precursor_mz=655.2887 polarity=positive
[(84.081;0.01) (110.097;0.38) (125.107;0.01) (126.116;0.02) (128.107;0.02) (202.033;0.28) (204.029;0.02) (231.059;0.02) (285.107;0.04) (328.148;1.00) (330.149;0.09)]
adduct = [2M+H]+
neutral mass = 327.1405
formula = C18H21N3OS
precursor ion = C36H43N6O2S2+
fragments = 328.148 C18H22N3OS+, 285.107 C16H17N2OS+, 202.033 C11H8NOS+, 110.097 C7H12N+
smiles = Cc1nc(-c2ccc(C(=O)N3CC(N4CCCC4)C3)cc2)cs1
name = 2-methyl-4-{4-[3-(pyrrolidin-1-yl)azetidine-1-carbonyl]phenyl}-1,3-thiazole
instrument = Bruker timsTOF Pro 2
collision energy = 40 eV
ccs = 263.2
